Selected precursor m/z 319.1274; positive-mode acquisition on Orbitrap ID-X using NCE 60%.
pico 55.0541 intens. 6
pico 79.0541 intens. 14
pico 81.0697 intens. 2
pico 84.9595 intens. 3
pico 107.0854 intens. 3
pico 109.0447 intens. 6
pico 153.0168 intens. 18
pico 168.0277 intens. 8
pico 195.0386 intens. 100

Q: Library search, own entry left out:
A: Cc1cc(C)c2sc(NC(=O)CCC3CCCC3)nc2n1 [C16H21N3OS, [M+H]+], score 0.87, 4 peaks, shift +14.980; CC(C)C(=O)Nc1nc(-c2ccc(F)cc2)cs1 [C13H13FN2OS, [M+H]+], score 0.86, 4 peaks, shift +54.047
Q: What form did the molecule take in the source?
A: [M+H]+
Q: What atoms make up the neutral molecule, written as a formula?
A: C17H19FN2OS
Q: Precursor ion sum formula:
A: C17H20FN2OS+
Q: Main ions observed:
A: 195.0386 C9H8FN2S+, 109.0447 C7H6F+, 79.0541 C6H7+, 55.0541 C4H7+
Q: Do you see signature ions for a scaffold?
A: 109.0447 = fluorobenzyl
Q: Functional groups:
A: amide; benzene ring; thiazole; aryl fluoride
Q: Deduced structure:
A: O=C(CCC1CCCC1)Nc1nc(-c2ccc(F)cc2)cs1
